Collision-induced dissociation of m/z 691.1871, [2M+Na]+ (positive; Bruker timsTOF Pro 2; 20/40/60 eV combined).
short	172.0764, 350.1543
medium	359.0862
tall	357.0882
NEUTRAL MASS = 334.0987
FORMULA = C16H18N2O4S
FRAGMENTS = 357.0882 C16H18N2NaO4S+
SMILES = N#Cc1ccccc1S(=O)(=O)N1C(C(=O)O)CC2CCCCC21
NAME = (2S,3aS,7aS)-1-(2-cyanobenzenesulfonyl)-octahydro-1H-indole-2-carboxylic acid
